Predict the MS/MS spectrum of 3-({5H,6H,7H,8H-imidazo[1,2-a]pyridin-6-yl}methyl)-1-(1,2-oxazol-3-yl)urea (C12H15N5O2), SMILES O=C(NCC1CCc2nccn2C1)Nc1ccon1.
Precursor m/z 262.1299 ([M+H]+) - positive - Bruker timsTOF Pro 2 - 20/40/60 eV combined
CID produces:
(81.0446,0.076)
(82.0525,0.069)
(107.0607,0.043)
(121.0763,0.301)
(135.0922,0.065)
(152.1185,0.170)
(178.0983,1.000)
(262.1303,0.404)
